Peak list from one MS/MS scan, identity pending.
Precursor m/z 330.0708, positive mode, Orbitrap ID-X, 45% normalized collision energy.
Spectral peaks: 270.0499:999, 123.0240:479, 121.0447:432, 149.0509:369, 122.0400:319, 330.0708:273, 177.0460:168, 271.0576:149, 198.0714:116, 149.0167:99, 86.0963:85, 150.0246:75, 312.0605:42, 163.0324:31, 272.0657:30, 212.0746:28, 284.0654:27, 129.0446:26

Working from [M+H]+: M = 330.0708 - 1.0073 = 329.0635 Da.
Accurate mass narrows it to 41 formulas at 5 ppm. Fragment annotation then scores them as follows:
C16H12FN3O2S +0.3 ppm, 100%
C6H16ClF3N5O3P +1.2 ppm, 83%
C13H10F3N3O4 +3.6 ppm, 93%
C11H12F5N3OS +4.3 ppm, 88%
C9H15ClF2N5O2P +4.6 ppm, 82%
Scoring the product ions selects C16H12FN3O2S (mass error +0.3 ppm, RDBE 12).
Observed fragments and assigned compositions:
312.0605 C16H11FN3OS+, loss of water (H2O)
270.0499 C14H9FN3S+, loss of acetic acid (C2H4O2)
Structural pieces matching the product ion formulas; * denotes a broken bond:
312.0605 *C(=O)CSc1nnc(-c2ccc(F)cc2)n1-c1ccccc1
270.0499 *Sc1nnc(-c2ccc(F)cc2)n1-c1ccccc1
This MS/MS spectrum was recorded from O=C(O)CSc1nnc(-c2ccc(F)cc2)n1-c1ccccc1, which has the formula C16H12FN3O2S.
